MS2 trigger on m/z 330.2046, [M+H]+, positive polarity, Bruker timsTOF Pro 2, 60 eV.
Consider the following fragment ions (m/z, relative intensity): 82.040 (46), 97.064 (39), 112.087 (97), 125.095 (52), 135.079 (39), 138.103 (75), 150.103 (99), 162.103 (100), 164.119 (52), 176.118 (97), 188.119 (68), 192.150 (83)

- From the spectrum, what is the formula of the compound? C16H23N7O
- Translate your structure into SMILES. C1(C2CN(C(=O)Cn3nccn3)CC2c2nc(C(C)C)n[nH]2)CC1
